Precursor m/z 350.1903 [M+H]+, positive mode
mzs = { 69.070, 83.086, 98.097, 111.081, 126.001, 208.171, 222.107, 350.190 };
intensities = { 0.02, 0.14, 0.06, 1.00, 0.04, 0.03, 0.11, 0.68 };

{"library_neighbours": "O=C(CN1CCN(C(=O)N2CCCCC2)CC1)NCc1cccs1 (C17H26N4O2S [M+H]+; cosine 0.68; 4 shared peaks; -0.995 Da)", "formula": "C18H27N3O2S", "fragments": "222.107 C11H16N3S+; 111.081 C7H11O+; 83.086 C6H11+", "smiles": "Cc1nscc1C(=O)NC1CCCCN(C(=O)C2(C(C)C)CC2)C1", "instrument": "Bruker timsTOF Pro 2", "collision_energy": "stepped 20/40/60 eV", "ccs": "186.3"}
